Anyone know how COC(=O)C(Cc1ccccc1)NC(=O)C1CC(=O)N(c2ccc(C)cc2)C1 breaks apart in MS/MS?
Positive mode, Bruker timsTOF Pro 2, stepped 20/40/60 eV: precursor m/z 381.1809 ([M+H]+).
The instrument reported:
large, >30%: 120.0812, 381.1811
medium, 5-30%: 262.1080, 321.1606, 174.0920, 202.0868, 91.0548
CCS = 193.4
